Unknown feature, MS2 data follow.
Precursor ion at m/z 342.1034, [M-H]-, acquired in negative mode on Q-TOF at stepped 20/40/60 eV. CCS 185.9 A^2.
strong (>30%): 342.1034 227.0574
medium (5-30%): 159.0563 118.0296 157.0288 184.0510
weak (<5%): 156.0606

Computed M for [M-H]-: 342.1034 + 1.0073 = 343.1107
The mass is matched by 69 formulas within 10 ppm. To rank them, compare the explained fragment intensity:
C16H17N5O2S +1.1 ppm, 100%
C14H19FN3O4P +2.8 ppm, 100%
C13H21ClF3N3S +2.9 ppm, 100%
C11H18ClN9S +3.6 ppm, 100%
C14H22N3O3PS -3.7 ppm, 100%
On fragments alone C16H17N5O2S and C11H18ClN9S are a draw. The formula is C16H17N5O2S (+1.1 ppm, RDBE 11).
Identify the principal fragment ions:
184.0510 C10H6N3O-, loss of C6H10N2OS
159.0563 C9H7N2O-, loss of C7H9N3OS
For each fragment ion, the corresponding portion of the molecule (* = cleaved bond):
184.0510 *NC(=O)c1cc(-c2ccccc2*)n[nH]1
159.0563 *c1cc(-c2ccccc2O)n[nH]1
The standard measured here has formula C16H17N5O2S and structure CC(C)Cc1nnc(NC(=O)c2cc(-c3ccccc3O)n[nH]2)s1.
